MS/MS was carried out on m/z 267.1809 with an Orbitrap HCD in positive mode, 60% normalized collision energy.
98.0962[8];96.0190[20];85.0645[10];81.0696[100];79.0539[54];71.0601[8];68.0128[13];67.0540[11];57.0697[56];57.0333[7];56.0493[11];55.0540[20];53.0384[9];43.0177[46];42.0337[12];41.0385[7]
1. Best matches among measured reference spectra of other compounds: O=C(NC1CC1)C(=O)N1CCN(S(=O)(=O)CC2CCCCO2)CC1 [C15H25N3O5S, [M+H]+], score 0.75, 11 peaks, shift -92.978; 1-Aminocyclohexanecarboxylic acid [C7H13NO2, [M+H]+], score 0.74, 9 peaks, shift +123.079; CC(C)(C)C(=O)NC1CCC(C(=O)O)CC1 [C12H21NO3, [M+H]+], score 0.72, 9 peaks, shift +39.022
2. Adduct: [M+H]+
3. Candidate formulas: C8H23ClN8 (+0.8 ppm), C13H22N4O2 (-2.5 ppm), C12H26O6 (+2.6 ppm)
4. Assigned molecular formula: C13H22N4O2
5. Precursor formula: C13H23N4O2+
6. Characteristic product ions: 57.0697 = butyl cation
7. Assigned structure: CC(C)(C)n1cc(C(=O)NCC2CCCCO2)nn1
